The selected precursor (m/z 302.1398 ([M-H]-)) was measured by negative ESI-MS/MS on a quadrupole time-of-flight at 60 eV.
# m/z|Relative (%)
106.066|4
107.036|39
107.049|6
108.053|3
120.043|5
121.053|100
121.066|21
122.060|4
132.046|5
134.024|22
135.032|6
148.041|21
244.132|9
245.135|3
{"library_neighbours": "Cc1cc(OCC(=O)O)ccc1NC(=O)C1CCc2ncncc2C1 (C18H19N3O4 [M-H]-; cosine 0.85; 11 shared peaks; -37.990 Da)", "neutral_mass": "303.1471", "formula": "C17H21NO4", "smiles": "c1cc(NC(=O)CC2=CCCCC2)c(C)cc1OCC(=O)O"}
